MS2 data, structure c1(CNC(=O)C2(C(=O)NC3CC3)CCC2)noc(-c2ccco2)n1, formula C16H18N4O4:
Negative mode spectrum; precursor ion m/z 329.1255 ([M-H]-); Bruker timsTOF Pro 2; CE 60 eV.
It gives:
135.052,5 / 135.019,100 = C6H3N2O2- / 92.998,23 / 92.013,24 / 91.031,7 = C5H3N2- / 67.019,15 = C4H3O-
Ion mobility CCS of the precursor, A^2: 189.6
